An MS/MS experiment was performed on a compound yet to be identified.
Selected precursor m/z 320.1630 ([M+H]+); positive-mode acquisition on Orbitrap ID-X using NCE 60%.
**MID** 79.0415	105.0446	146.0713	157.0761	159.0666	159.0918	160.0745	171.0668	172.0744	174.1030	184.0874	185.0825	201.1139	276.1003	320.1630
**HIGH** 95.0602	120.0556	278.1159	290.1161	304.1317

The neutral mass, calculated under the [M+H]+ assumption, is 320.1630 - 1.0073 = 319.1557 Da.
Against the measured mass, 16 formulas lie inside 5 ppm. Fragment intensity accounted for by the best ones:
C14H18FN7O +0.1 ppm, 100%
C14H26FN3S2 +1.6 ppm, 54%
C16H22ClN5 -2.0 ppm, 100%
C17H17N7 +3.7 ppm, 100%
C9H18F5N7 +4.2 ppm, 58%
Coverage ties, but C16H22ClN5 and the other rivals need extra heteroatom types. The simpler C17H17N7 is right (+3.7 ppm; RDBE 13).
Annotated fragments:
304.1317 C16H14N7+, loss of CH4
290.1161 C15H12N7+, loss of C2H6
278.1159 C14H12N7+, loss of C3H6
120.0556 C6H6N3+, loss of C11H12N4
95.0602 C5H7N2+, loss of C12H11N5
Suggested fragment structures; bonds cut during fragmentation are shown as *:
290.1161 *C(*)Cc1nc(N)ncc1-c1ccnc(Nc2ccncc2)n1
278.1159 *Cc1nc(N)ncc1-c1ccnc(Nc2ccncc2)n1
95.0602 *Nc1ccncc1
What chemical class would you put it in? Organoheterocyclic compounds > Diazines > Pyrimidines and pyrimidine derivatives
Identified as Pik-iii (C17H17N7); SMILES: Nc1ncc(-c2ccnc(Nc3ccncc3)n2)c(CC2CC2)n1
